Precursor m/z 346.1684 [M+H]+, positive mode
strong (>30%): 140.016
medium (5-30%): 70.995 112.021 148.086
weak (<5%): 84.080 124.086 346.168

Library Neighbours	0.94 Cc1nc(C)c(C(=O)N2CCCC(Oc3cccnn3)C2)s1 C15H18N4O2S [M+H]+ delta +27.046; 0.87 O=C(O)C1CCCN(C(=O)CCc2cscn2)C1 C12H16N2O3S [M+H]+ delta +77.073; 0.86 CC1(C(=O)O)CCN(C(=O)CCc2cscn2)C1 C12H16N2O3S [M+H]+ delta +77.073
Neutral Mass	345.1623
Candidate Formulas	C9H22ClF2N9O (+2.1 ppm), C17H20FN5O2 (+3.0 ppm), C17H23N5OS (-3.5 ppm), C18H29Cl2NO (-4.3 ppm); 24 CHNOPSFCl formulas within 5 ppm
Formula	C17H23N5OS
Precursor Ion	C17H24N5OS+
Fragments	148.086 C8H10N3+, 140.016 C6H6NOS+, 112.021 C5H6NS+
Smiles	Cc1cnc(N(C)C2CCCN(C(=O)c3sc(C)nc3C)C2)nc1
Instrument	Orbitrap ID-X
Collision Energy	60% (normalized)
